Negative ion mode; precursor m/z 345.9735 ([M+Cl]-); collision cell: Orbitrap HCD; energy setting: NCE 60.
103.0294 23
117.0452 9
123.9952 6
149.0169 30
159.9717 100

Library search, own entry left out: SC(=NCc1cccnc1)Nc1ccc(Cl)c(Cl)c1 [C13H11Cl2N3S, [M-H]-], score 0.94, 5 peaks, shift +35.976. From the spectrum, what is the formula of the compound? C13H11Cl2N3S. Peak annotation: 159.9717 C6H4Cl2N-; 123.9952 C6H3ClN-. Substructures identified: aniline nitrogen; benzene ring; pyridine; aryl chloride. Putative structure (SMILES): c1cc(NC(=S)NCc2ccncc2)c(Cl)cc1Cl.
